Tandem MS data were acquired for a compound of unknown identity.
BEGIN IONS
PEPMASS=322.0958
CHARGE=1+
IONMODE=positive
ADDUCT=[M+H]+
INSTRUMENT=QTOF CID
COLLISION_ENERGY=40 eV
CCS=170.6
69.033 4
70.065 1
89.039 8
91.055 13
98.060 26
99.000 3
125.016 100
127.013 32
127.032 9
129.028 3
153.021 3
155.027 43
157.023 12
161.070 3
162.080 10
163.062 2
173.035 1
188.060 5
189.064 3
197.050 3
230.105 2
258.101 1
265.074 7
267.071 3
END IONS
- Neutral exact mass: 321.0880
- What's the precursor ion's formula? C15H17ClN3O3+
- Determine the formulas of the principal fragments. 155.027 C8H8ClO+; 127.032 C7H8Cl+; 125.016 C7H6Cl+; 98.060 C5H8NO+; 91.055 C7H7+
- The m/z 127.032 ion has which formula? C7H8Cl+
- What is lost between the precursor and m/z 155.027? C7H9N3O2
- Key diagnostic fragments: 125.016 = chlorobenzyl, 91.055 = benzyl/tropylium
- What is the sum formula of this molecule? C15H16ClN3O3
- Unsaturation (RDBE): 9
- Predicted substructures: lactam, methoxy, benzene ring, aryl chloride
- Elucidated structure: COc1ccc(Cl)cc1Cc1noc(C2(C)CNC(=O)C2)n1
